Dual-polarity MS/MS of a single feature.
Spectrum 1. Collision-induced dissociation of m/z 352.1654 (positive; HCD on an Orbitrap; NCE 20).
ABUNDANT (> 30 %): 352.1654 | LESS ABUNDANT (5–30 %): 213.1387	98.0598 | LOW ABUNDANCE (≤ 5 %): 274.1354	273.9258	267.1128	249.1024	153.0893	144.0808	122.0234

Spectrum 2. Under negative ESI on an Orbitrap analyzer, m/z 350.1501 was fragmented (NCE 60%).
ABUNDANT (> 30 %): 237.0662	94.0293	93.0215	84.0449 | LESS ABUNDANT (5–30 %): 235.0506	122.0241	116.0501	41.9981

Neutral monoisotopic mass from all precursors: 351.1581 from 352.1654 as [M+H]+, 351.1574 from 350.1501 as [M-H]-.
{"formula": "C20H21N3O3", "fragments": "from the [M+H]+ precursor, 267.1128 C16H15N2O2+; 213.1387 C14H17N2+; 122.0234 C6H4NO2+; 98.0598 C5H8NO+", "smiles": "O=C1CCCN1CCC1CN(C(=O)c2cc[nH]c(=O)c2)c2ccccc21"}
